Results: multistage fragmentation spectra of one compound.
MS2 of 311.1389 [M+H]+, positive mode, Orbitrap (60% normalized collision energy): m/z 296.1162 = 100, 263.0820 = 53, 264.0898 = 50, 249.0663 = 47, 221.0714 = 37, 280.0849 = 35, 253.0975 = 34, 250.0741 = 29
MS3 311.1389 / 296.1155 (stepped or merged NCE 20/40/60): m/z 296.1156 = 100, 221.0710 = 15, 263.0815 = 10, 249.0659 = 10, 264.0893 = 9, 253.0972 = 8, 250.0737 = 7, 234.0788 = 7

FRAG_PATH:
C18H19N2O3+, minus CH3 gives C17H16N2O3+
Formula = C18H18N2O3
Smiles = COc1ccc(-c2ccnc3c(OC)ccc(N)c23)cc1OC
Name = 4-(3,4-dimethoxyphenyl)-8-methoxy-5-quinolinylamine
